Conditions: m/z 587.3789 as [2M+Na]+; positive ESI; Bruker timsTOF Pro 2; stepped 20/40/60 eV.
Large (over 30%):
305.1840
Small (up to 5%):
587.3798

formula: C15H26N2O3
fragments: 305.1840 C15H26N2NaO3+
